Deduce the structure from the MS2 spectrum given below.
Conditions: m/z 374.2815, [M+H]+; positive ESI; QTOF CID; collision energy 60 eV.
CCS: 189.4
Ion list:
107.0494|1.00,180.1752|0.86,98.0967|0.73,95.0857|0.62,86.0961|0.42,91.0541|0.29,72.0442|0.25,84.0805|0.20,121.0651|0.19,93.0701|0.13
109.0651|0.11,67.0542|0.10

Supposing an [M+H]+ ion, M works out to 374.2815 - 1.0073 = 373.2742 Da.
Of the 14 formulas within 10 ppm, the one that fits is C22H35N3O2 (+3.5 ppm, RDBE 7).
Main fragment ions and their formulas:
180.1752 C12H22N+, loss of C10H14N2O2
107.0494 C7H7O+, loss of C15H29N3O
98.0967 C6H12N+, loss of C16H24N2O2
95.0857 C7H11+, loss of C15H25N3O2
86.0961 C5H12N+, loss of C17H24N2O2
Candidate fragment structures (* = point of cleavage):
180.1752 *CC1(N2CCCCC2)CCCCC1
95.0857 *CC1(*)CCCCC1
86.0961 *N1CCCCC1
Everything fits N-methyl-2-{2-[({[1-(piperidin-1-yl)cyclohexyl]methyl}amino)methyl]phenoxy}acetamide, C22H35N3O2, SMILES CNC(=O)COc1ccccc1CNCC1(N2CCCCC2)CCCCC1.
